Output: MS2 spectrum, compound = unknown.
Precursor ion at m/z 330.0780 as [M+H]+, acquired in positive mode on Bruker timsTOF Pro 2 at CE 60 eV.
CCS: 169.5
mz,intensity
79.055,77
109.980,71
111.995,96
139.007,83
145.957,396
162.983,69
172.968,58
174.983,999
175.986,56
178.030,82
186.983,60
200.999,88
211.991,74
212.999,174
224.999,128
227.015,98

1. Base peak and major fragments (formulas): 227.015 C10H9Cl2N2+, 224.999 C10H7Cl2N2+, 212.999 C9H7Cl2N2+, 174.983 C6H5Cl2N2+, 145.957 C5H2Cl2N+
2. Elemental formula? C14H17Cl2N3O2
3. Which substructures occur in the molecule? amide; aniline nitrogen; pyridine; pyrrolidine; aryl chloride
4. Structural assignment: CNC(=O)C12CCOCC1CN(c1ncc(Cl)cc1Cl)C2
